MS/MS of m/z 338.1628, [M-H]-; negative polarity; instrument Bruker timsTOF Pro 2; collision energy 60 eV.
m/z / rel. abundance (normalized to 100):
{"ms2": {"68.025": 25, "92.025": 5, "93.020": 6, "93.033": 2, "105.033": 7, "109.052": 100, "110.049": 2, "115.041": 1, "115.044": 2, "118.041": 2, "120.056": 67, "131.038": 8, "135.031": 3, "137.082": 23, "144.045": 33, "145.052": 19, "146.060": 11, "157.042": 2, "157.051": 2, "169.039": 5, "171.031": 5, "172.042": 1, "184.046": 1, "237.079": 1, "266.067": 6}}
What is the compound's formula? C18H21N5O2. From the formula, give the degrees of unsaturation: 11. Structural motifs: amide, benzene ring, indole. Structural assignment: CCOc1cccc2[nH]cc(CC(=O)NC3(c4nnc[nH]4)CCC3)c12. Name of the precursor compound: 2-(4-ethoxy-1H-indol-3-yl)-N-[1-(4H-1,2,4-triazol-3-yl)cyclobutyl]acetamide.
